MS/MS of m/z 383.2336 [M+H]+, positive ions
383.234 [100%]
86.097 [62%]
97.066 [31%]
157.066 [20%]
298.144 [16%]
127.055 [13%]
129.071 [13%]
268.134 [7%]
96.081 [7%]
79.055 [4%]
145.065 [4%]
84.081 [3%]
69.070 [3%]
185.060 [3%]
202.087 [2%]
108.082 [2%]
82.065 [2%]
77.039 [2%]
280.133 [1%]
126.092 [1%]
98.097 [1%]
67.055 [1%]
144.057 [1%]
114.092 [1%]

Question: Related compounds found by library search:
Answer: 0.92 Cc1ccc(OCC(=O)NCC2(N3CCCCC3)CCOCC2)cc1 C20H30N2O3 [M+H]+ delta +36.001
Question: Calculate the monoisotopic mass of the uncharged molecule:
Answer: 382.2256
Question: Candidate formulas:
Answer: C16H36ClN4O2P (-0.3 ppm), C23H30N2O3 (+1.8 ppm), C13H28F2N8O3 (+2.8 ppm), C20H34N2O3S (-7.0 ppm), C18H28F2N6O (-7.7 ppm); 47 CHNOPSFCl formulas within 10 ppm
Question: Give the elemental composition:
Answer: C23H30N2O3
Question: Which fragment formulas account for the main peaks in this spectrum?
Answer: 298.144 C18H20NO3+; 157.066 C11H9O+; 127.055 C10H7+; 97.066 C6H9O+; 86.097 C5H12N+
Question: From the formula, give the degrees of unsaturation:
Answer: 10
Question: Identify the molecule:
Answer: 2-(naphthalen-2-yloxy)-N-{[4-(piperidin-1-yl)oxan-4-yl]methyl}acetamide
Question: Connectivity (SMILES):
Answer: O=C(COc1ccc2ccccc2c1)NCC1(N2CCCCC2)CCOCC1
Question: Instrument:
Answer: Bruker timsTOF Pro 2
Question: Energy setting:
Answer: 20/40/60 eV combined
Question: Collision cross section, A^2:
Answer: 188.9
